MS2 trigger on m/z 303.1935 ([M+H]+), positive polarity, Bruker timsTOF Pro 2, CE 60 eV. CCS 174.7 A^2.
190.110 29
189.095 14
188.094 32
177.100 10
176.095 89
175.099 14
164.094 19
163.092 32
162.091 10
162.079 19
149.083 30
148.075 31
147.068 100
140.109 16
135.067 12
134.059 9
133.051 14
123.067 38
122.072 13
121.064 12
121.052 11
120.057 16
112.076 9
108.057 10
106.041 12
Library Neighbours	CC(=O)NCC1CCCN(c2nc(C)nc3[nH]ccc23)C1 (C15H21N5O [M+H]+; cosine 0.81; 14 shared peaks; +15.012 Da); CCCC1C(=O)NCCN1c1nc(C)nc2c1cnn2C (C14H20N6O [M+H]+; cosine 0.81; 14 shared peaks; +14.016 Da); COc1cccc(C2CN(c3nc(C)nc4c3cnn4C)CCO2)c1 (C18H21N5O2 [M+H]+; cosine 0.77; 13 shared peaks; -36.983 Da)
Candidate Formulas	C7H24ClFN10 (+1.4 ppm), C15H22N6O (+2.4 ppm), C19H26O3 (-6.5 ppm), C10H22F4N6 (+6.7 ppm); 16 CHNOPSFCl formulas within 10 ppm
Formula	C15H22N6O
Precursor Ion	C15H23N6O+
Groups	lactam, piperazine, pyrazole, pyrimidine
Smiles	CCC1C(=O)N(CC)CCN1c1nc(C)nc2c1cnn2C
Name	4-{1,6-dimethyl-1H-pyrazolo[3,4-d]pyrimidin-4-yl}-1,3-diethylpiperazin-2-one
